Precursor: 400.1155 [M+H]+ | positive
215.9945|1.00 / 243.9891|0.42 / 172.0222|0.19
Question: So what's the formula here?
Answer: C20H21N3O2S2
Question: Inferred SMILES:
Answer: CC(C)C(=O)N1CCN(C(=O)c2ccc(-c3nc4ccccc4s3)s2)CC1
Question: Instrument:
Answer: Bruker timsTOF Pro 2
Question: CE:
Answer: 60 eV
Question: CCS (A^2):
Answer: 197.0
